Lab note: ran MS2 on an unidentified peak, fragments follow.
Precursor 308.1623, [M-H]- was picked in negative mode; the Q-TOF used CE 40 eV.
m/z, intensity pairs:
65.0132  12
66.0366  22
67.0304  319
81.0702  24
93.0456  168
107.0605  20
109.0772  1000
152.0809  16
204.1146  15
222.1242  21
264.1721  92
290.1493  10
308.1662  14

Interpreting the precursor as [M-H]- gives M = 308.1623 + 1.0073, i.e. 309.1696 Da.
Even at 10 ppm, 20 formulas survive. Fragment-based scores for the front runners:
C15H23N3O4 +2.3 ppm, 100%
C13H28NO5P -3.0 ppm, 99%
C9H24N7O3P +5.7 ppm, 100%
Rather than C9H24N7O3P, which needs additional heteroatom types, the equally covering C15H23N3O4 is selected (+2.3 ppm, RDBE 6).
Can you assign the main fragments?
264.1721 C14H22N3O2-, loss of carbon dioxide (CO2)
109.0772 C6H9N2-, loss of C9H13NO4
93.0456 C5H5N2-, loss of C10H17NO4
67.0304 C3H3N2-, loss of C12H19NO4
Fragment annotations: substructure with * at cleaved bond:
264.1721 *CC1(CNC(=O)c2ccn(C(C)C)n2)CCOCC1
109.0772 *c1ccn(C(C)C)n1
67.0304 *c1ccn(*)n1
On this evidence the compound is 2-[4-({[1-(propan-2-yl)-1H-pyrazol-3-yl]formamido}methyl)oxan-4-yl]acetic acid (C15H23N3O4), SMILES CC(C)n1ccc(C(=O)NCC2(CC(=O)O)CCOCC2)n1.
